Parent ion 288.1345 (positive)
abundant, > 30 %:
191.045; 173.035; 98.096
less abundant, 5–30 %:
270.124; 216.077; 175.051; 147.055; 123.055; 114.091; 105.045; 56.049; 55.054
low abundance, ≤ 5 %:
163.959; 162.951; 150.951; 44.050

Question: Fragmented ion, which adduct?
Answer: [M+H]+
Question: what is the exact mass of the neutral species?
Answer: 287.1270
Question: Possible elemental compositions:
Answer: C15H17N3O3 (+0.8 ppm), C10H20F3N3OS (-2.4 ppm), C12H21ClF3NO (+2.9 ppm); 14 CHNOPSFCl formulas within 5 ppm
Question: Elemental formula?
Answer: C15H17N3O3
Question: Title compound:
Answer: N-cyclobutyl-N-(2-hydroxyethyl)-4-oxo-4H-pyrido[1,2-a]pyrimidine-3-carboxamide
Question: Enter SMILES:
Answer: O=C(c1cnc2ccccn2c1=O)N(CCO)C1CCC1
Question: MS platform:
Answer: Orbitrap ID-X
Question: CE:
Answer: 30% (normalized)
